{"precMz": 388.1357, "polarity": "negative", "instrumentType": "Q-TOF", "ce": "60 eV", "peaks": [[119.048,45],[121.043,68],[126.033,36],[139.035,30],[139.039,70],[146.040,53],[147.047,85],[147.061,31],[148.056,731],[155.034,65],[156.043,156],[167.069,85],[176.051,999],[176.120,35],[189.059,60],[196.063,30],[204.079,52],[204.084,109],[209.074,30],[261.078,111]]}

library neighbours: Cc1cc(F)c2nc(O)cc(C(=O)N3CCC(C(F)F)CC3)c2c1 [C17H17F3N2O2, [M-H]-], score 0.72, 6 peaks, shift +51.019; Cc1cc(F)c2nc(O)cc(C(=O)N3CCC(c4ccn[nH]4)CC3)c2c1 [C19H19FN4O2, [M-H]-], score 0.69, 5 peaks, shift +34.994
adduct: [M-H]-
formula: C21H21F2NO4
smiles: CN(Cc1ccc(OCC(=O)O)cc1)C(=O)C1(c2c(F)cccc2F)CCC1
